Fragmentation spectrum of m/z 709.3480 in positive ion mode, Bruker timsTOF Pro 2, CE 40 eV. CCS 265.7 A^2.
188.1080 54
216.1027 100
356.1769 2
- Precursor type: [2M+H]+
- So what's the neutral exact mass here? 354.1692
- Give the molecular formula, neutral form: C19H22N4O3
- Determine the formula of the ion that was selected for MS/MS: C38H45N8O6+
- Annotated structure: C(C(=O)Nc1cc(C(N)=O)n(C)c1)(c1ccccc1)N1CCCCC1=O
